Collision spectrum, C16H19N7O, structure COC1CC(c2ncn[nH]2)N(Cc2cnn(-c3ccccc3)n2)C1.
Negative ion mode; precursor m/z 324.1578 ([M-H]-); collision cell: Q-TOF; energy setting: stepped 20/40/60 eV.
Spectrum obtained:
(324.158, 100) [C16H18N7O-]|(167.094, 99) [C7H11N4O-]|(135.068, 21) [C6H7N4-]|(117.046, 9)|(133.052, 7) [C6H5N4-]|(93.021, 6) [C3HN4-]|(144.057, 6) [C8H6N3-]|(108.056, 3) [C5H6N3-]|(92.050, 3) [C6H6N-]
